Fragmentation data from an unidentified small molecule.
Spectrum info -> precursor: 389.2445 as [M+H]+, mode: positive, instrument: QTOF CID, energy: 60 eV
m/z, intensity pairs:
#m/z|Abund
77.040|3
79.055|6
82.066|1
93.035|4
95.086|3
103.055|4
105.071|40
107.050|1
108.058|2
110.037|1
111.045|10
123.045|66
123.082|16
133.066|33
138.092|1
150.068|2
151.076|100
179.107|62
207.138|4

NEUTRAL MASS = 388.2362
PRECURSOR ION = C22H33N2O4+
DIAGNOSTIC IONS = 77.040 = phenyl
FORMULA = C22H32N2O4
RDBE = 8
SMILES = CCOc1ccc(C(C)(C)C(=O)NC2CCC(=O)NC23CCC3)cc1OCC
